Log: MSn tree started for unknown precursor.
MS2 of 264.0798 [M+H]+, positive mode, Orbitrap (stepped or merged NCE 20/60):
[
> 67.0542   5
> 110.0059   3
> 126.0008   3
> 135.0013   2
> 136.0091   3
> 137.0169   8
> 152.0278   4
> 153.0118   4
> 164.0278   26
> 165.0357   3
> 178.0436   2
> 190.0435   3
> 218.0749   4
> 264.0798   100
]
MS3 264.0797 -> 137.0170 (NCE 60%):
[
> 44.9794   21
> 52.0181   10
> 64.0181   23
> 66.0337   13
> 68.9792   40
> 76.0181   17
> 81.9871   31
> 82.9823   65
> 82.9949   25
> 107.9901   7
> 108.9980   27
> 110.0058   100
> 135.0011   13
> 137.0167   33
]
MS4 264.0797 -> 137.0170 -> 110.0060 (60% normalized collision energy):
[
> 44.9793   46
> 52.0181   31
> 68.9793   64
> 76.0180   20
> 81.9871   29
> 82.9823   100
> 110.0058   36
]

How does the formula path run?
C12H14N3O2S+ -(C6H9NO2)-> C6H5N2S+ -(CHN)-> C5H4NS+
Formula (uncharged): C12H13N3O2S. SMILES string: O=C(O)C1CCCN(c2ncnc3sccc23)C1.
